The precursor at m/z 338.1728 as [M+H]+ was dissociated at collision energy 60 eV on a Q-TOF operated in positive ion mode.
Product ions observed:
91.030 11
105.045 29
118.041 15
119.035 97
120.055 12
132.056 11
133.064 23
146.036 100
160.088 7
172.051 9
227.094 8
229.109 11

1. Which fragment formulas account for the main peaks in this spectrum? 146.036 C7H4N3O+; 120.055 C6H6N3+; 118.041 C6H4N3+; 105.045 C6H5N2+; 91.030 C5H3N2+
2. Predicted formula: C17H19N7O
3. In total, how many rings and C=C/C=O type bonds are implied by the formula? 12
4. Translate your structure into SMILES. O=C(c1ccc2nncn2c1)N1CCCC1Cn1cc(C2CC2)nn1
